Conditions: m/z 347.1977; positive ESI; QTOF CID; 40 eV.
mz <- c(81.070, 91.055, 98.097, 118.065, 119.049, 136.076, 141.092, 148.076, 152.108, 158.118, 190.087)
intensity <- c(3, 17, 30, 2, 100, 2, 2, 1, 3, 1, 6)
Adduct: [M+H]+
Candidate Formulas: C11H28ClFN6O3 (+2.5 ppm), C19H26N2O4 (+3.4 ppm), C16H30ClF3O2 (+5.1 ppm), C20H27FN2S (+7.3 ppm); 38 CHNOPSFCl formulas within 10 ppm
Formula: C19H26N2O4
Smiles: COC(=O)C1(NC(=O)CCNC(=O)c2ccccc2C)CCCCC1
